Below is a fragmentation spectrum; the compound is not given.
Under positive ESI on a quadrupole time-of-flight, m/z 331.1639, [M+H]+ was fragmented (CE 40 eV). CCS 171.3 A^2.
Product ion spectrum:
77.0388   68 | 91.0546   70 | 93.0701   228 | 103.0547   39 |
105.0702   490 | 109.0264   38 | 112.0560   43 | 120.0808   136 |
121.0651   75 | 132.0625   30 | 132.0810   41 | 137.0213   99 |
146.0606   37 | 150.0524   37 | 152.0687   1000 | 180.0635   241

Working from [M+H]+: M = 331.1639 - 1.0073 = 330.1566 Da.
44 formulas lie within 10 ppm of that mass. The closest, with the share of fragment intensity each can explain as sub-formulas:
C11H19FN8O3 +0.6 ppm, 100%
C16H21F3N2O2 +3.4 ppm, 100%
C14H26N4OS2 +5.5 ppm, 99%
C11H22N8O2S -6.1 ppm, 100%
Fragment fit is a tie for C16H21F3N2O2 and C11H19FN8O3. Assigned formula C16H21F3N2O2 (+3.4 ppm, RDBE 6).
My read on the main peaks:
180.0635 C7H9F3NO+, loss of C9H13NO
152.0687 C6H9F3N+, loss of C10H13NO2
137.0213 C5H4F3O+, loss of C11H18N2O
121.0651 C8H9O+, loss of C8H13F3N2O
120.0808 C8H10N+, loss of C8H12F3NO2
105.0702 C8H9+, loss of C8H13F3N2O2
93.0701 C7H9+, loss of C9H13F3N2O2
Substructure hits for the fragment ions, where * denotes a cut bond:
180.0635 *C(=O)C1CN(C)CC1C(F)(F)F
152.0687 *C1CN(C)CC1C(F)(F)F
121.0651 *c1ccccc1COC
120.0808 *Cc1ccccc1CN*
Final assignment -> (3S,4S)-N-{[2-(methoxymethyl)phenyl]methyl}-1-methyl-4-(trifluoromethyl)pyrrolidine-3-carboxamide, C16H21F3N2O2, COCc1ccccc1CNC(=O)C1CN(C)CC1C(F)(F)F
Any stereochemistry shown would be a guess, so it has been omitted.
